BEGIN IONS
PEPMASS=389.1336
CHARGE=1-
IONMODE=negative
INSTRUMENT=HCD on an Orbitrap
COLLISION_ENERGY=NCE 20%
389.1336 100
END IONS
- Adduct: [M-H]-
- Exact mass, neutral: 390.1413
- Deduce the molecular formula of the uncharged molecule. C20H23FN2O3S
